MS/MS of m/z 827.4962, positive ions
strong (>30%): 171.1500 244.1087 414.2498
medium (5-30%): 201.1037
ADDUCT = [2M+H]+
FORMULA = C22H31N5O3
PRECURSOR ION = C44H63N10O6+
FRAGMENTS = 414.2498 C22H32N5O3+, 244.1087 C13H14N3O2+, 171.1500 C9H19N2O+
SMILES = COc1cccc(C(NC(=O)N2CCN(CC3CCCO3)CC2)c2nccn2C)c1
INSTRUMENT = Bruker timsTOF Pro 2
COLLISION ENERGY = stepped 20/40/60 eV
CCS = 290.4
